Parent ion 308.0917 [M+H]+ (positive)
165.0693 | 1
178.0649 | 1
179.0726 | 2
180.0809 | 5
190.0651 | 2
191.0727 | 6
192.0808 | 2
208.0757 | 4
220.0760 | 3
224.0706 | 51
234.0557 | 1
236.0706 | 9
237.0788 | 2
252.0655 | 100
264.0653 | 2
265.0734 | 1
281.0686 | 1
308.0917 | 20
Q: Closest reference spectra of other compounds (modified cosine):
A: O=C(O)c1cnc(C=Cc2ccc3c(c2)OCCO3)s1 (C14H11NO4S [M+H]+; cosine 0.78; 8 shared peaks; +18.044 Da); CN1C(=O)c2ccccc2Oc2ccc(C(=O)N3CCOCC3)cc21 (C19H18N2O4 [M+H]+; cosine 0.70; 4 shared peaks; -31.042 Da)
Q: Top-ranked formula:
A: C18H13NO4
Q: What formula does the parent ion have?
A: C18H14NO4+
Q: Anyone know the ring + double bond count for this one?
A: 13
Q: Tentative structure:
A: O=C(O)c1cc(-c2ccc3c(c2)OCCO3)nc2ccccc12
Q: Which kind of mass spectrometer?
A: Orbitrap ID-X
Q: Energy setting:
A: NCE 60%
